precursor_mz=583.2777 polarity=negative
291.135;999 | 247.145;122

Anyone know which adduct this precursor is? [2M-H]-
What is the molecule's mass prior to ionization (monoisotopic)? 292.1423
Identify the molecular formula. C15H20N2O4
Key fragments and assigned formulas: 291.135 C15H19N2O4-, 247.145 C14H19N2O2-
Can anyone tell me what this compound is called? 1-(3,5-dimethyl-1,2-oxazole-4-carbonyl)-octahydro-1H-cyclopenta[b]pyridine-4-carboxylic acid
What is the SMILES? Cc1noc(C)c1C(=O)N1CCC(C(=O)O)C2CCCC21
Instrument: Bruker timsTOF Pro 2
CE: 40 eV
CCS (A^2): 239.1
